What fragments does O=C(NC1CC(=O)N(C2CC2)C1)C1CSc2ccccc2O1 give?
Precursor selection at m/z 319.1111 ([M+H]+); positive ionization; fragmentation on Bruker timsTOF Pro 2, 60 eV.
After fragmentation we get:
abundant (over 30%)	96.0811 [C6H10N+], 124.0761 [C7H10NO+]
less abundant (5 to 30%)	68.0500 [C4H6N+], 81.0577 [C5H7N+], 96.0447 [C5H6NO+], 107.0494 [C7H7O+], 118.0416 [C8H6O+], 123.0268 [C7H7S+], 151.0217 [C8H7OS+]
low abundance (up to 5%)	77.0389 [C6H5+], 79.0547 [C6H7+], 83.0371 [C4H5NO+]
Collision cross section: 171.0
